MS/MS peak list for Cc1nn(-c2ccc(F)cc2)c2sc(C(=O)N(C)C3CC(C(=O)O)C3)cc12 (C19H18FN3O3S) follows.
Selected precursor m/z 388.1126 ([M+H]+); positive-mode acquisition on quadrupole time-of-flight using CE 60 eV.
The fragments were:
>30%: 146.041. 5-30%: 95.030 [C6H4F+]	187.068	190.013	231.040 [C12H8FN2S+]	259.034 [C13H8FN2OS+]. <5%: 110.007	198.060	199.066	204.029	216.016	217.024 [C11H6FN2S+]	230.031.
